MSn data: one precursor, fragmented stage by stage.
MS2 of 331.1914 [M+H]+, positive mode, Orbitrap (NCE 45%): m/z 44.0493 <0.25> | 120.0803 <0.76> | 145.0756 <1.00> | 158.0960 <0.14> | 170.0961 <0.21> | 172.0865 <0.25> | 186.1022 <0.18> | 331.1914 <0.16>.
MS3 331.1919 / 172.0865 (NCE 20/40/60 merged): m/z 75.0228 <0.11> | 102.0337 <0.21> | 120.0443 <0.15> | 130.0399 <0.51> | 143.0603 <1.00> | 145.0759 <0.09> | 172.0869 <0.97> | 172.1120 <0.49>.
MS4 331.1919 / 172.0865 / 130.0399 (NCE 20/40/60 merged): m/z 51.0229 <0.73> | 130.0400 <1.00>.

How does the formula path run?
C21H23N4+, minus C11H13N gives C10H10N3+, minus C3H6 gives C7H4N3+
{"formula": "C21H22N4", "smiles": "Cc1nc2ccccc2nc1N1CC2CN(c3ccccc3)CC2C1"}
